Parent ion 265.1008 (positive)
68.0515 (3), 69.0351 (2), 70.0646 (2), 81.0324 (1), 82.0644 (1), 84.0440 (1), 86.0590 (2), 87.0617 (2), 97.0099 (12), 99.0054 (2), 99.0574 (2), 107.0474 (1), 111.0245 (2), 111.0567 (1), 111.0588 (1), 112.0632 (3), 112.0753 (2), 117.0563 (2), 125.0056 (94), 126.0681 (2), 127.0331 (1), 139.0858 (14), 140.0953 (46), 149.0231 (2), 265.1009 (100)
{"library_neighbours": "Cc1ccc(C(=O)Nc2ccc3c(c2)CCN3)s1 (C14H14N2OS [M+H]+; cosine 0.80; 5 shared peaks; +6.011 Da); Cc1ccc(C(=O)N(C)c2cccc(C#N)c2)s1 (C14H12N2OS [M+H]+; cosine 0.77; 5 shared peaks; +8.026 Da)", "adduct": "[M+H-CH3OH]+", "formula": "C14H20N2O3S", "precursor_ion": "C13H17N2O2S+", "smiles": "O=C1CN(C(=O)c2cscc2C)CCCN1CCOC", "instrument": "Bruker timsTOF Pro 2", "collision_energy": "stepped 20/40/60 eV", "ccs": "156.0"}
